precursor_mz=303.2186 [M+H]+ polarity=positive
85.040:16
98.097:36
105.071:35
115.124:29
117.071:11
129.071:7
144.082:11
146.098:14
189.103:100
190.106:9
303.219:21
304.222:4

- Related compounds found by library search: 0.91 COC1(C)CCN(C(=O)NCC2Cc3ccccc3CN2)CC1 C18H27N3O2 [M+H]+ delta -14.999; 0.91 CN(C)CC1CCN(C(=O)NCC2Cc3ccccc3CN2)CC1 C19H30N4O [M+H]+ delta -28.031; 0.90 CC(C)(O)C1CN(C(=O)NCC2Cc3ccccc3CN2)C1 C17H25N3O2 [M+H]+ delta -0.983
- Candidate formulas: C14H27FN4O2 (-1.6 ppm), C17H26N4O (+2.2 ppm), C15H31N2O2P (-3.3 ppm), C16H31ClN2O (-3.9 ppm), C14H30N4OS (-9.0 ppm); 9 CHNOPSFCl formulas within 10 ppm
- Deduce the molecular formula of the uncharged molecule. C17H26N4O
- What's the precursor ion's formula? C17H27N4O+
- Annotate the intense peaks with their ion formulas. 189.103 C11H13N2O+; 115.124 C6H15N2+; 105.071 C8H9+; 98.097 C6H12N+; 85.040 C3H5N2O+
- Give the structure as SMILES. NCC1CCN(C(=O)NCC2Cc3ccccc3CN2)CC1
- Any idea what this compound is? 4-(aminomethyl)-N-[(1,2,3,4-tetrahydroisoquinolin-3-yl)methyl]piperidine-1-carboxamide
- MS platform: Bruker timsTOF Pro 2
- Which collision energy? stepped 20/40/60 eV
- CCS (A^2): 178.4
